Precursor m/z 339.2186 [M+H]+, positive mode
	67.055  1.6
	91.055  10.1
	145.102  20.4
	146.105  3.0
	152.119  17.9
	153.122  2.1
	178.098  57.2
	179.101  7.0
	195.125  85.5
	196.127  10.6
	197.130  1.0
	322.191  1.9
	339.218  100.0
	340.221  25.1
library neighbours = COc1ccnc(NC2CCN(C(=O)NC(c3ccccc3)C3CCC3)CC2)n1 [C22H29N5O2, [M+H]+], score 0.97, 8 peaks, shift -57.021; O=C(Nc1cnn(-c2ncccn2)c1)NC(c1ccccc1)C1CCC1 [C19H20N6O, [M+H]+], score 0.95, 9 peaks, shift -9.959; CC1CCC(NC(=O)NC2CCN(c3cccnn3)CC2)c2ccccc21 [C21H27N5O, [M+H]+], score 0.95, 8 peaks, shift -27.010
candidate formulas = C17H35FOS2 (0.0 ppm), C20H26N4O (+2.0 ppm), C18H31N2O2P (-2.9 ppm); 25 CHNOPSFCl formulas within 10 ppm
formula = C20H26N4O
fragments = 195.125 C9H15N4O+; 178.098 C9H12N3O+; 145.102 C11H13+
smiles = O=C(NC(c1ccccc1)C1CCC1)N1CCCC(c2ncc[nH]2)C1
instrument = Bruker timsTOF Pro 2
collision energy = 20 eV
ccs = 187.3
